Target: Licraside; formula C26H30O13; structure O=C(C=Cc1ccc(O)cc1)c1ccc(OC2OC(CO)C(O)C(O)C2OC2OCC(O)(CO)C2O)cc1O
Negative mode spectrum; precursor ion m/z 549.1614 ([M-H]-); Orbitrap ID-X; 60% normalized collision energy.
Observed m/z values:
255.065=1.000 (C15H11O4-)
254.057=0.022 (C15H10O4-)
213.055=0.028
153.019=0.438 (C7H5O4-)
149.024=0.036 (C8H5O3-)
148.016=0.095 (C8H4O3-)
145.029=0.030 (C9H5O2-)
135.008=0.567 (C7H3O3-)
119.050=0.708 (C8H7O-)
109.029=0.086 (C6H5O2-)
91.018=0.124 (C6H3O-)
